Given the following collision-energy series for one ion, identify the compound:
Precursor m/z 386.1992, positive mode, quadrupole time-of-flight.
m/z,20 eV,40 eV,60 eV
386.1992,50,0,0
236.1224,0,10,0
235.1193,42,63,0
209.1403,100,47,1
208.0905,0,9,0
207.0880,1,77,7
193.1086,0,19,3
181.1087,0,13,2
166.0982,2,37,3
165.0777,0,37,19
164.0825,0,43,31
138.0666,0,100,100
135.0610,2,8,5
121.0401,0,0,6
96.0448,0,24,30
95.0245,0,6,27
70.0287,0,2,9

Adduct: [M+H]+
Fragments: 235.1193 C11H15N4O2+, 207.0880 C9H11N4O2+, 193.1086 C9H13N4O+, 181.1087 C8H13N4O+, 138.0666 C6H8N3O+, 96.0448 C5H6NO+, 95.0245 C4H3N2O+
Formula: C20H24FN5O2
Name: 4-(4-ethoxypyrimidin-2-yl)-N-[(1R,2S)-2-(4-fluorophenyl)cyclopropyl]piperazine-1-carboxamide
Smiles: CCOc1ccnc(N2CCN(C(=O)NC3CC3c3ccc(F)cc3)CC2)n1
